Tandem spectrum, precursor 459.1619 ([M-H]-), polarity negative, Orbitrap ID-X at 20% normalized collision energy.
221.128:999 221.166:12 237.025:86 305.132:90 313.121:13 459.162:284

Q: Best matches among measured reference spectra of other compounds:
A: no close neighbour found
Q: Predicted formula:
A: C23H29ClN4O2S
Q: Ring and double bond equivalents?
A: 11
Q: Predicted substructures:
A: amide, pyridine, thiophene, aryl chloride
Q: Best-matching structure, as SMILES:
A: Cc1ncc(Cl)cc1NCc1ccc(C(=O)NC(CC2CCCC2)C(=O)NC2CC2)s1
